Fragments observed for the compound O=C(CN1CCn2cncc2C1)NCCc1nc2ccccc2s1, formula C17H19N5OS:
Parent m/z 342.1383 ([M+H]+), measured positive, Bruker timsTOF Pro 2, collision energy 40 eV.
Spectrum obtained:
strong (>30%): 136.088 [C7H10N3+] 162.038 [C9H8NS+]
medium (5-30%): 81.046 [C4H5N2+] 95.061 [C5H7N2+] 109.077 [C6H9N2+] 122.072 [C6H8N3+] 123.080 181.109 [C8H13N4O+] 193.109 [C9H13N4O+]
weak (<5%): 83.061 [C4H7N2+] 96.069 [C5H8N2+] 109.011 113.071 [C5H9N2O+] 150.039 [C8H8NS+] 191.065 [C10H11N2S+]
CCS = 175.2
